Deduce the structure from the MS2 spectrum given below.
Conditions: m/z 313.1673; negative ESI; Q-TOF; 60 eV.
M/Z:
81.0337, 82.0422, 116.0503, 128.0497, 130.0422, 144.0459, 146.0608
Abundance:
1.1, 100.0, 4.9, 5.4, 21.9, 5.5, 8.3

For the [M-H]- case the neutral comes to 313.1673 + 1.0073 = 314.1746 Da.
A 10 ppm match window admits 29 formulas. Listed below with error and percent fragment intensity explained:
C17H22N4O2 +1.0 ppm, 100%
C10H22N10S -1.2 ppm, 100%
C10H19FN10O +5.9 ppm, 100%
C15H21F3N4 +8.7 ppm, 100%
C13H18N10 +9.5 ppm, 100%
Fragment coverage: C17H22N4O2 equals C13H18N10. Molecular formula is C17H22N4O2 (+1.0 ppm, RDBE 9).
Assigned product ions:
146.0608 C9H8NO-, loss of C8H13N3O
144.0459 C9H6NO-, loss of C8H15N3O
130.0422 C7H4N3-, loss of C10H17NO2
128.0497 C9H6N-, loss of C8H15N3O2
116.0503 C8H6N-, loss of C9H15N3O2
82.0422 C3H4N3-, loss of C14H17NO2
With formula C17H22N4O2, the structure that explains the spectrum is CC(C)(C)n1nccc1NC(=O)NC1c2ccccc2CC1O.
Similar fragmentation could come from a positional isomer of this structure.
